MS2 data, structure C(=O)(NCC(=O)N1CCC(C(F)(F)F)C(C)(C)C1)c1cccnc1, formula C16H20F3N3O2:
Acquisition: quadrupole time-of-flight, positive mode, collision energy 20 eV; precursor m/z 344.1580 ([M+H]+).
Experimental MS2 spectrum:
strong (>30%): 344.1591 182.1160 163.0509
medium (5-30%): 135.0560
weak (<5%): 106.0296
CCS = 189.1
